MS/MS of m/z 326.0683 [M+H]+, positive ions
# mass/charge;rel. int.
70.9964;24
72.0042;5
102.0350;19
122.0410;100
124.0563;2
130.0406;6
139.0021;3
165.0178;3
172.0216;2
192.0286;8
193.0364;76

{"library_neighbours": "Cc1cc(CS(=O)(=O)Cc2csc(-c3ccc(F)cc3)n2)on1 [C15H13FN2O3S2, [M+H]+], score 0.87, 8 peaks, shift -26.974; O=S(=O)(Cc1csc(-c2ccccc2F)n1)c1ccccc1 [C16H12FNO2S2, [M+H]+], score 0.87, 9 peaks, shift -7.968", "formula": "C15H16FNO2S2", "fragments": "192.0286 C10H7FNS+, 72.0042 C3H4S+", "smiles": "O=S(=O)(Cc1csc(-c2ccccc2F)n1)C1CCCC1", "instrument": "Bruker timsTOF Pro 2", "collision_energy": "60 eV", "ccs": "170.4"}
